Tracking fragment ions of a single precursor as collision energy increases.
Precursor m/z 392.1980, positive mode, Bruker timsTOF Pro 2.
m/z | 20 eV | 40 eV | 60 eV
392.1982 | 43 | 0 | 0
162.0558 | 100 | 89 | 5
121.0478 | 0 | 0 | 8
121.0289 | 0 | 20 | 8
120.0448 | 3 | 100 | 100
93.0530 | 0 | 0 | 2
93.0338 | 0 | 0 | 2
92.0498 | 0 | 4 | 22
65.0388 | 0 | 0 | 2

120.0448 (C7H6NO+) becomes the base peak at high energy, while 162.0558 (C9H8NO2+) holds that role at low energy.
Adduct: [M+H]+
Fragments: 162.0558 C9H8NO2+; 120.0448 C7H6NO+; 92.0498 C6H6N+
Formula: C23H25N3O3
Smiles: COc1ccc2[nH]cc(C3CCN(C(=O)c4ccc(NC(C)=O)cc4)CC3)c2c1
